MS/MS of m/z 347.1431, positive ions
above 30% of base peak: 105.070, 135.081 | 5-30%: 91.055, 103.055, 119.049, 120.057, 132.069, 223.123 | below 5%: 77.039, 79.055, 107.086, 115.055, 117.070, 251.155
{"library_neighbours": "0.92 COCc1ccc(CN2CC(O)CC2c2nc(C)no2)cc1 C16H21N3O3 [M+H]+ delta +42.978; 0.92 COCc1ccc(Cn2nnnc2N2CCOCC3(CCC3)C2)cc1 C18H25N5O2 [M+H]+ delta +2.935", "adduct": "[M+H]+", "candidate_formulas": "C26H18O (+0.2 ppm), C9H24FN6O3PS (+1.7 ppm), C18H22N2O3S (+2.1 ppm); 79 CHNOPSFCl formulas within 10 ppm", "formula": "C18H22N2O3S", "groups": "methoxy; aniline nitrogen; sulfonamide; benzene ring", "smiles": "COCc1ccc(CNc2cccc(N3CCCS3(=O)=O)c2)cc1", "name": "2-[3-({[4-(methoxymethyl)phenyl]methyl}amino)phenyl]-1lambda6,2-thiazolidine-1,1-dione", "instrument": "Bruker timsTOF Pro 2", "collision_energy": "40 eV", "ccs": "178.6"}
